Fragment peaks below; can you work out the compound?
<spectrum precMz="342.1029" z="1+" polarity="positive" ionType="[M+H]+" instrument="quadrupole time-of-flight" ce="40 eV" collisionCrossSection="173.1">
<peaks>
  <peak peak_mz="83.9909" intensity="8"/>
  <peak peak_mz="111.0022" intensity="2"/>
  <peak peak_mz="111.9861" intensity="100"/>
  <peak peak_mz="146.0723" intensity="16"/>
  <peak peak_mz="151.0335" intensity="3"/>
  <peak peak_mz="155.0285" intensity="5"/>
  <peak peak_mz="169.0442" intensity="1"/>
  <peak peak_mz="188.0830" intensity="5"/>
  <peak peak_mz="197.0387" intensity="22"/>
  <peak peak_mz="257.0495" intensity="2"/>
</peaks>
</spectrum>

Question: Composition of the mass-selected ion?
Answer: C16H16N5O2S+
Question: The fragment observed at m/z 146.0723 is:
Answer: C8H8N3+
Question: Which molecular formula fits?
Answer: C16H15N5O2S
Question: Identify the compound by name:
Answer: 3-(1-phenyl-1H-1,2,4-triazol-5-yl)-4-(1,2-thiazole-3-carbonyl)morpholine
Question: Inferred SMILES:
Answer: O=C(c1ccsn1)N1CCOCC1c1ncnn1-c1ccccc1
